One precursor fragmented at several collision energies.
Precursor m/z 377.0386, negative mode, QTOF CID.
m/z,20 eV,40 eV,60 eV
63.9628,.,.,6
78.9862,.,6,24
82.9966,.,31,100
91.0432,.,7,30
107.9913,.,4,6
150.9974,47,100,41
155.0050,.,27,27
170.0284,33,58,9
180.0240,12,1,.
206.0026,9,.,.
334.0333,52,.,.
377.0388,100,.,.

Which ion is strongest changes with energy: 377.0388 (C15H13N4O4S2-) at the low end, 82.9966 (C4H3S-) at the high end.
ADDUCT: [M-H]-
FRAGMENTS: 180.0240 C7H6N3OS-; 170.0284 C7H8NO2S-; 150.9974 C6H3N2OS-; 91.0432 C6H5N-; 82.9966 C4H3S-; 78.9862 CH3O2S-
FORMULA: C15H14N4O4S2
SMILES: CS(=O)(=O)c1cccc(NC(=O)NCc2noc(-c3cccs3)n2)c1
